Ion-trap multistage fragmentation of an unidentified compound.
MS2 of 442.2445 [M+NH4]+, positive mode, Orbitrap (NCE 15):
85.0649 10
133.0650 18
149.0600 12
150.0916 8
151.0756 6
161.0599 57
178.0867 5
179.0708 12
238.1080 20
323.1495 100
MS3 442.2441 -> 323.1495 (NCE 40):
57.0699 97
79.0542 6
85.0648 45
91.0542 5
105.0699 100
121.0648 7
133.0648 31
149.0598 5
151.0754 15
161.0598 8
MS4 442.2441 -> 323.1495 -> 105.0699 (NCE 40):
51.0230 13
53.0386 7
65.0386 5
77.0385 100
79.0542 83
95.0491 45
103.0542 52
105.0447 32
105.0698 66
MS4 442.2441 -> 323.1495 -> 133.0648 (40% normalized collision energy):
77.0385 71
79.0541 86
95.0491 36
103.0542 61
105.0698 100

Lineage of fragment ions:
C22H36NO8+ -(C5H13NO2)-> C17H23O6+ -(C9H14O6)-> C8H9+
C22H36NO8+ -(C5H13NO2)-> C17H23O6+ -(C8H14O5)-> C9H9O+
Q: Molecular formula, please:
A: C22H32O8
Q: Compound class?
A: Prenol lipids / Monoterpenoids
Q: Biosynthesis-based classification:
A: Terpenoids; Monoterpenoids
Q: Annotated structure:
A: CC(=O)OC1CC2C(COC(=O)CC(C)C)=COC(OC(=O)CC(C)C)C2C12CO2
Q: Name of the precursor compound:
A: Didrovaltrate
Q: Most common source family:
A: Caprifoliaceae
